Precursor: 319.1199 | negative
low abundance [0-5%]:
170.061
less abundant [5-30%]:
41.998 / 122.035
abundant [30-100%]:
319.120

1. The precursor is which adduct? [M-H]-
2. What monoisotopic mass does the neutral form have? 320.1273
3. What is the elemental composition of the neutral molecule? C18H16N4O2
4. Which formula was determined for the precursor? C18H15N4O2-
5. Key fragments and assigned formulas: 170.061 C11H8NO-; 122.035 C5H4N3O-; 41.998 CNO-
6. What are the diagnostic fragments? 41.998 = cyanate
7. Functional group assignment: amide, benzene ring
8. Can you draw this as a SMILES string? O=C(NCCNC(=O)c1cnccn1)c1ccc2ccccc2c1
9. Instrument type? Orbitrap ID-X
10. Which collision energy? NCE 20%
